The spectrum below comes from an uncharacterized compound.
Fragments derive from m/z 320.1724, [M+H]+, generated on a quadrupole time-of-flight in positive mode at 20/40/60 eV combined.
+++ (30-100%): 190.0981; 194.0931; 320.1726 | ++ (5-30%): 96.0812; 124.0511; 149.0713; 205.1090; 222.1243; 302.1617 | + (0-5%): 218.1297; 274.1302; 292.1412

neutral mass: 319.1644
precursor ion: C15H22N5O3+
fragments: 222.1243 C11H16N3O2+, 194.0931 C9H12N3O2+, 190.0981 C10H12N3O+
formula: C15H21N5O3
smiles: CCOc1cc(N2CCCC(O)(Cc3nc(C)no3)C2)ncn1
